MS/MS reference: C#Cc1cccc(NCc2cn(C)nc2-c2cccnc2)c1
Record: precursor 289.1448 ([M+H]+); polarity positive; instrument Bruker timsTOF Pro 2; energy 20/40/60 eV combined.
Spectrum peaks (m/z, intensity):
79.042 58
105.045 111
130.062 59
131.061 273
142.053 72
143.061 179
145.077 115
157.064 109
158.071 79
160.088 96
172.088 999
289.145 650
CCS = 169.0
